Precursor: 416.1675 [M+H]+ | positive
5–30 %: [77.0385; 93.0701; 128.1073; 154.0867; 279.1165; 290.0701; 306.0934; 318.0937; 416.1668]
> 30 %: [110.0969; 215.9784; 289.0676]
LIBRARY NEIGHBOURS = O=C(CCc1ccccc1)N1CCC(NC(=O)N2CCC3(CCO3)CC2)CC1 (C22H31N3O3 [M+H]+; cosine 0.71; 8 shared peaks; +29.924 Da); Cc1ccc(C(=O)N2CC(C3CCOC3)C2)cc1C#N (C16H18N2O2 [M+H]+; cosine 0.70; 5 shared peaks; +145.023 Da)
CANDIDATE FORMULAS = C18H29N3O4S2 (+0.7 ppm), C16H30ClNO9 (-1.7 ppm), C17H24F2N5O3P (+4.2 ppm), C16H28F3N3O2S2 (+6.6 ppm); 134 CHNOPSFCl formulas within 10 ppm
FORMULA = C18H29N3O4S2
SMILES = CCN(CC)S(=O)(=O)c1ccc(CCNC(=O)N2CCC3(CCO3)CC2)s1
INSTRUMENT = Bruker timsTOF Pro 2
COLLISION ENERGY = stepped 20/40/60 eV
CCS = 189.9
